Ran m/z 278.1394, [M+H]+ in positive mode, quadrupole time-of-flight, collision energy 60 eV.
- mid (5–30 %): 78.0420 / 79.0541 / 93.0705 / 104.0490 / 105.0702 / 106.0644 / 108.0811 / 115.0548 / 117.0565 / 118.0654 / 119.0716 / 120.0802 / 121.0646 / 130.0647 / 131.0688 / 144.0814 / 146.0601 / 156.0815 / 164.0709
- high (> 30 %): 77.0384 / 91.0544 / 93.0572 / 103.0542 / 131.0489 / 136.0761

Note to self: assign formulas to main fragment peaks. 164.0709 C9H10NO2+; 144.0814 C10H10N+; 136.0761 C8H10NO+; 131.0489 C9H7O+; 118.0654 C8H8N+; 103.0542 C8H7+; 91.0544 C7H7+; 77.0384 C6H5+. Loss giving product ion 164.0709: C6H10O2. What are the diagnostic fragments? 77.0384 = phenyl. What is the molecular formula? C15H19NO4. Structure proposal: COC(C(=O)Nc1cc(C(=O)O)c(C)cc1C)C1CC1.
